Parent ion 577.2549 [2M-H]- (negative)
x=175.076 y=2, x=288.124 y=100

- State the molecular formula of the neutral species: C16H19NO4
- Report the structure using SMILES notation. O=C(O)C1COCCN1C(=O)c1ccc2c(c1)CCCC2
- Instrument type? Bruker timsTOF Pro 2
- Collision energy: 20 eV
- CCS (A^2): 231.4
